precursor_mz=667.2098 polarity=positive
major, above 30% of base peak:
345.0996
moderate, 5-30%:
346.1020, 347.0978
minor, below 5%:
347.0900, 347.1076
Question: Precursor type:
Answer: [2M+Na]+
Question: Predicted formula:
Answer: C14H18N4O3S
Question: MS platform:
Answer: Bruker timsTOF Pro 2
Question: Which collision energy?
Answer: 20 eV
Question: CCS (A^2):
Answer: 240.7
